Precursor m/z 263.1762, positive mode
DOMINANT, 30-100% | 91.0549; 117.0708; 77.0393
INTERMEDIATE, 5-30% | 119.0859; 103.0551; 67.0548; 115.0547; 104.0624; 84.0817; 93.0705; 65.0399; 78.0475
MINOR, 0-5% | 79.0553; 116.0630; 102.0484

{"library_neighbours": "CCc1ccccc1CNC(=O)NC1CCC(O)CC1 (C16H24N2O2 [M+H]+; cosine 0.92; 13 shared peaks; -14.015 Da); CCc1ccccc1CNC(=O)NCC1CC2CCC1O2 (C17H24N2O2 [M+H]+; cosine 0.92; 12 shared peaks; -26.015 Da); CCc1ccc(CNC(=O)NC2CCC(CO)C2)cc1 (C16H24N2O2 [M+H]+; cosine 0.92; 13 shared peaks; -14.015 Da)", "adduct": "[M+H]+", "formula": "C15H22N2O2", "smiles": "c1cccc(C)c1CCNC(=O)NC1(CO)CCC1", "instrument": "Bruker timsTOF Pro 2", "collision_energy": "60 eV", "ccs": "158.4"}
